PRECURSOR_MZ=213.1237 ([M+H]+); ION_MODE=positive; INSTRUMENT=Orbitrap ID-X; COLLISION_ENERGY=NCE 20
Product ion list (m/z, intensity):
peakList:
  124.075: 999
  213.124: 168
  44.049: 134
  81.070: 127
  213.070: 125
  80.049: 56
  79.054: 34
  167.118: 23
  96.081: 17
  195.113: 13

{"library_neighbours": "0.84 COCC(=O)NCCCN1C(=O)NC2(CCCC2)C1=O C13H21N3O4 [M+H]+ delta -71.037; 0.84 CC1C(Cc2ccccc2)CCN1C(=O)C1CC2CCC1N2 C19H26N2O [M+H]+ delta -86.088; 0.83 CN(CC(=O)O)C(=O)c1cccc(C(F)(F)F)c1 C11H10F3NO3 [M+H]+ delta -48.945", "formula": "C10H16N2O3", "precursor_ion": "C10H17N2O3+", "fragments": "124.075 C7H10NO+, 81.070 C6H9+, 80.049 C5H6N+, 79.054 C6H7+, 44.049 C2H6N+", "smiles": "CC(NC(=O)N1CC2CCC1C2)C(=O)O"}
